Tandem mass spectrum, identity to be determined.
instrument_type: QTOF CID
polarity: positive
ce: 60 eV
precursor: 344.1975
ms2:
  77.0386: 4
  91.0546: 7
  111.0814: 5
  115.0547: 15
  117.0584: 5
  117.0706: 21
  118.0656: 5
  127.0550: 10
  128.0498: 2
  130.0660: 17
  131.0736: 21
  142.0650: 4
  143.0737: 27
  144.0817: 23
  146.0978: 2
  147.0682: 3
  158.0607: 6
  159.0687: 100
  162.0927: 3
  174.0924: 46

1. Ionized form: [M+H]+
2. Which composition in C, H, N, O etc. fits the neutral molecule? C19H25N3O3
3. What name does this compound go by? 1-[2-(4-methoxy-1H-indol-3-yl)ethyl]-3-{2-oxabicyclo[4.2.0]octan-7-yl}urea
4. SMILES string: c12cccc(OC)c1c(CCNC(=O)NC1CC3OCCCC13)c[nH]2
